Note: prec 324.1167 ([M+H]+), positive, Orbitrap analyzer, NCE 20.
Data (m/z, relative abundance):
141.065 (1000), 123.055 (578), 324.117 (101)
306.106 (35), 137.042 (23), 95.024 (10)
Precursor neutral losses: H2O (water) to 306.106. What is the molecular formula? C18H17N3OS. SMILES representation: CCn1ccc(C(=O)Nc2ccccc2Sc2ccccc2)n1.
